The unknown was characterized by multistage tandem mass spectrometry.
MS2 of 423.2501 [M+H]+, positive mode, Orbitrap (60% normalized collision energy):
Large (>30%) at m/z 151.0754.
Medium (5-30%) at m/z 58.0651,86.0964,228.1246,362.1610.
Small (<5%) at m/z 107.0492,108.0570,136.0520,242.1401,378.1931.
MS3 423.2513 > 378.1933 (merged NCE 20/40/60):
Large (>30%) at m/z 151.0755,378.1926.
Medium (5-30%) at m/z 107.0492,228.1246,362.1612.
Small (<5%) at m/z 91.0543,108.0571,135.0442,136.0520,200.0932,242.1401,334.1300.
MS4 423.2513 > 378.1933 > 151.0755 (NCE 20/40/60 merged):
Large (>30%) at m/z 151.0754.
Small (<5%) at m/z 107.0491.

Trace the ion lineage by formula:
C23H31N6O2+ -(C2H7N)-> C21H24N5O2+ -(C12H13N5)-> C9H11O2+
1. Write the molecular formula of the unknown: C23H30N6O2
2. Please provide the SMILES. COc1ccc(Cc2nc3c4c(C)c(C)n(CCCN(C)C)c4ncn3n2)cc1OC
